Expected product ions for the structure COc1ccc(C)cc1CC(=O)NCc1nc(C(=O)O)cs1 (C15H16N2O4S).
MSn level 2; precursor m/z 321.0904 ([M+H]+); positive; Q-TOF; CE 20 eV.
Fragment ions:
105.071 | 3 = C8H9+; 135.081 | 100 = C9H11O+; 141.012 | 15 = C5H5N2OS+; 159.023 | 95; 161.019 | 5; 321.092 | 5 = C15H17N2O4S+
